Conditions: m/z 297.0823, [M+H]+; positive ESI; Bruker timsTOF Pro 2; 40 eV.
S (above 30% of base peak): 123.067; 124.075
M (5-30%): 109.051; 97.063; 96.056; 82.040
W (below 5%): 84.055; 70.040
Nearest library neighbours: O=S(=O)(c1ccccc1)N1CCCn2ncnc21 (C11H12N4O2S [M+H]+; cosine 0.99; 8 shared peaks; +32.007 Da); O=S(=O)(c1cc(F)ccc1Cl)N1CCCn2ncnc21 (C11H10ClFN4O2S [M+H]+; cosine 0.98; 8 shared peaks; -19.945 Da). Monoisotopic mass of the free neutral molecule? 296.0743. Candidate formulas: C13H19Cl2FO2 (+1.4 ppm), C11H12N4O6 (-2.2 ppm), C12H13FN4O2S (+2.4 ppm), C9H17N2O7P (-7.8 ppm); 51 CHNOPSFCl formulas within 10 ppm. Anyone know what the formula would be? C12H13FN4O2S. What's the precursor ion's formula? C12H14FN4O2S+. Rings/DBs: 8. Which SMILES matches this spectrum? Cc1ccc(F)cc1S(=O)(=O)N1CCCn2ncnc21.
